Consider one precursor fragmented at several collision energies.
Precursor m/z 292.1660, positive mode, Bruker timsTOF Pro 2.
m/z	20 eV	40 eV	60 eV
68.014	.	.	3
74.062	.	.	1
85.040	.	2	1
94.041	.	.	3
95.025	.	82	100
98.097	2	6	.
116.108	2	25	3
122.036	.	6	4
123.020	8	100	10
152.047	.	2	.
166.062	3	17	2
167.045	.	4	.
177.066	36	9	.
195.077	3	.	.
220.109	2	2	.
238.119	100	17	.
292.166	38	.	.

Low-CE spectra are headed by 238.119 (C11H16N3O3+); high-CE spectra are headed by 95.025 (C4H3N2O+).
- Which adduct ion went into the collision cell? [M+H]+
- Can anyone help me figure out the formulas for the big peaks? 238.119 C11H16N3O3+; 177.066 C9H9N2O2+; 166.062 C7H8N3O2+; 123.020 C5H3N2O2+; 116.108 C6H14NO+; 95.025 C4H3N2O+
- Formula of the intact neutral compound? C15H21N3O3
- Compound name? 4-[5-(cyclopropylmethoxy)pyrazine-2-carbonyl]-6-methyl-1,4-oxazepane
- Elucidated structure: CC1COCCN(C(=O)c2cnc(OCC3CC3)cn2)C1
